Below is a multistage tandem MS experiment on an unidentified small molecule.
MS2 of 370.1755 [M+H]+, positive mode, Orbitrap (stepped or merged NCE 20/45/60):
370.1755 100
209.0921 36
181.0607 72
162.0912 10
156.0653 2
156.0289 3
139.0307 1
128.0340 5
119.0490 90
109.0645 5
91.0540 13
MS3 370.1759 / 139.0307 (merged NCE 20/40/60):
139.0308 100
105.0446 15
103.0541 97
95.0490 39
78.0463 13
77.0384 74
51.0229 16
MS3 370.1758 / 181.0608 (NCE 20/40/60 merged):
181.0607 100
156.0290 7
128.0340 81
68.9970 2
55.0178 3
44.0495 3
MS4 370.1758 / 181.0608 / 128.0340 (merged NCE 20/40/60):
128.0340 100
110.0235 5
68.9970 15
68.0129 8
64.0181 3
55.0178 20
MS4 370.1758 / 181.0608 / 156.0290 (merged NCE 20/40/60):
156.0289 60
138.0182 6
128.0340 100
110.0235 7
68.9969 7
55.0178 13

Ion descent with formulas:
C20H24N3O4+, minus C12H15NO gives C8H9N2O3+, minus C3H3N gives C5H6NO3+
State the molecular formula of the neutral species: C20H23N3O4. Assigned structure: CCOc1cn2c(cc1=O)C(=O)N(CCNC(=O)c1ccccc1C)CC2.
